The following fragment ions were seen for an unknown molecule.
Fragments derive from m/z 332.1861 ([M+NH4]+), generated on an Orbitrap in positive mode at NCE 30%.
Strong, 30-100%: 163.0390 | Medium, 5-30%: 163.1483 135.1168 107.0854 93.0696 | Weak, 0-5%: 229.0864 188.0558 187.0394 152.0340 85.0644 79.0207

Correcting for [M+NH4]+, the parent compound comes out at 332.1861 - 18.0338 = 314.1523 Da.
Even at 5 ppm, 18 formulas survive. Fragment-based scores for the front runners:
C19H22O4 +1.5 ppm, 96%
C17H24F2OS +2.2 ppm, 97%
C14H23ClN4O2 +4.2 ppm, 96%
Candidate C19H22O4 preferred (+1.5 ppm, RDBE 9); candidates such as C17H24F2OS achieve the same coverage only with more heteroatom kinds.
Candidate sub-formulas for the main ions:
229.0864 C14H13O3+, loss of C5H13NO
163.0390 C9H7O3+, loss of C10H19NO
135.1168 C10H15+, loss of C9H11NO4
107.0854 C8H11+, loss of C11H15NO4
93.0696 C7H9+, loss of C12H17NO4
Solution: Anisocoumarin h (C19H22O4), SMILES CC(C)=CC(O)CC(C)=CCOc1ccc2ccc(=O)oc2c1.
Biosynthetic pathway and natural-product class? Shikimates and Phenylpropanoids > Coumarins > Simple coumarins
